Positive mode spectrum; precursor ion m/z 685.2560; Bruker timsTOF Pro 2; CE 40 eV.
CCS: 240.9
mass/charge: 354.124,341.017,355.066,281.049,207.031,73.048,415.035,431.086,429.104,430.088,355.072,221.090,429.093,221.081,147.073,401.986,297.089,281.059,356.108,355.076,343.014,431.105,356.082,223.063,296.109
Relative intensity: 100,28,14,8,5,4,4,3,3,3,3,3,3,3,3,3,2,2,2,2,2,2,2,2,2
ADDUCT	[2M+Na]+
FORMULA	C14H19F2N3O4
SMILES	COC1CC(c2nc(C)no2)N(C(=O)C(F)(F)C2(O)CCC2)C1
